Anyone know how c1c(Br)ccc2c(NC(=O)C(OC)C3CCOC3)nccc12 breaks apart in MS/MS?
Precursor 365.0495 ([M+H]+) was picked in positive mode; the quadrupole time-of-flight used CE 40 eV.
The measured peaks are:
strong (>30%): 248.9665 [C10H6BrN2O+] 234.9873 [C10H8BrN2+] 205.9612 [C9H5BrN+]
medium (5-30%): 222.9877 [C9H8BrN2+] 83.0503 [C5H7O+] 85.0664 [C5H9O+] 305.0294 [C14H14BrN2O+] 275.0183 [C13H12BrN2+] 303.0132 [C14H12BrN2O+] 156.0695
weak (<5%): 333.0258 [C15H14BrN2O2+] 259.9952 287.0179 [C14H12BrN2+]
